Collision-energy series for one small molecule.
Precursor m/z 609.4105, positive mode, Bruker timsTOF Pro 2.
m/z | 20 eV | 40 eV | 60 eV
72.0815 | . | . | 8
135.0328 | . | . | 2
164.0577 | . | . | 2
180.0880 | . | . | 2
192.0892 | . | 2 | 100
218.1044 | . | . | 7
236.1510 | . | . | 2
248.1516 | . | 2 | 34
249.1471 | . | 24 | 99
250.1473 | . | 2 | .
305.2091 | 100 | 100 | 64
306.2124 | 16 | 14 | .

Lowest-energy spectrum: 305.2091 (C15H25N6O+) on top. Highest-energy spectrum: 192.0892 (C8H10N5O+) on top.
Precursor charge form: [2M+H]+
Fragmentation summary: 305.2091 C15H25N6O+, 249.1471 C11H17N6O+, 248.1516 C12H18N5O+, 192.0892 C8H10N5O+
Provide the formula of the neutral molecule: C15H24N6O
Propose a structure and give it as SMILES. CN1CCCN(c2nc3c(cnn3C(C)(C)C)c(=O)[nH]2)CC1
Record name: 1-tert-butyl-6-(4-methyl-1,4-diazepan-1-yl)-1H,4H,5H-pyrazolo[3,4-d]pyrimidin-4-one
